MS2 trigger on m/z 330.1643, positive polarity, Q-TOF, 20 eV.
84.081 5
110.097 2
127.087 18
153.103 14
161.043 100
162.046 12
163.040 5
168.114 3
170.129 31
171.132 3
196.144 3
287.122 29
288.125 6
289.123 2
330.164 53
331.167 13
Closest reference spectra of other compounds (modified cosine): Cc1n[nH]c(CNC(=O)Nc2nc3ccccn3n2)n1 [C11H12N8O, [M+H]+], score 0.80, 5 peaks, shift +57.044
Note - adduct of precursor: [M+H]+
Neutral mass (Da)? 329.1562
Which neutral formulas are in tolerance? C18H23N3OS (+2.6 ppm), C20H21F2NO (-6.4 ppm), C11H24FN3O7 (-8.5 ppm); 40 CHNOPSFCl formulas within 10 ppm
Which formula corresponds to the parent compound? C18H23N3OS
What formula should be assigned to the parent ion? C18H24N3OS+
Predicted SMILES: s1c(C(C)NC(=O)NCC2=CCN(C)CC2)cc2ccccc12
